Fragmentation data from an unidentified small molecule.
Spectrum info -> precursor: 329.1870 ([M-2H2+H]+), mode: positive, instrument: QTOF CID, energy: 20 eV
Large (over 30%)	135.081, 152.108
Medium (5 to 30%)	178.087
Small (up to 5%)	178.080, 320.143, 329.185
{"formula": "C19H28N2O3", "smiles": "CC1(C)CC(NC(=O)CCc2ccc3c(c2)OCO3)CC(C)(C)N1"}
